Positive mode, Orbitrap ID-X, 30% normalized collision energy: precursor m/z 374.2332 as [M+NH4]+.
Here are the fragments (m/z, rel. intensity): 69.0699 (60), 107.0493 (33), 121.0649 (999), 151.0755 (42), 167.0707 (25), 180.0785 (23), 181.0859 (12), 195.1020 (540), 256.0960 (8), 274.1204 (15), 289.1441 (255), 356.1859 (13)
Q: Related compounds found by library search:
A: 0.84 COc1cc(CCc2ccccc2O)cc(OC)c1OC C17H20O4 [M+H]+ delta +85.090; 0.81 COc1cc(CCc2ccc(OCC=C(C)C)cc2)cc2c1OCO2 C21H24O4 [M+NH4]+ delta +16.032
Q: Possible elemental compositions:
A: C13H22F2N10 (-0.9 ppm), C22H28O4 (+1.7 ppm), C13H33N4O3PS (-4.8 ppm); 22 CHNOPSFCl formulas within 5 ppm
Q: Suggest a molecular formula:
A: C22H28O4
Q: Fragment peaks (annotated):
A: 289.1441 C17H21O4+; 195.1020 C11H15O3+; 121.0649 C8H9O+
Q: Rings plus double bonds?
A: 9
Q: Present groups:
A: methoxy, benzene ring, prenyl
Q: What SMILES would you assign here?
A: C(C)(C)=CCOc1ccc(CCc2cc(OC)c(OC)c(OC)c2)cc1
